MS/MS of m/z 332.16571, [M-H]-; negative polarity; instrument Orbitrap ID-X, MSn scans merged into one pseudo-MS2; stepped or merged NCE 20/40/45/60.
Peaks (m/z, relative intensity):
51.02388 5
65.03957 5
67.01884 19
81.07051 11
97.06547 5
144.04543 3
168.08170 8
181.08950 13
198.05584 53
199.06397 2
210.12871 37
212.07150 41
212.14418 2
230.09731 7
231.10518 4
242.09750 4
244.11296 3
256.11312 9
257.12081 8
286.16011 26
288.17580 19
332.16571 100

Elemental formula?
C22H23NO2
Give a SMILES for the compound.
CCCCc1c(O)cc(-c2ccccc2)n(Cc2ccccc2)c1=O
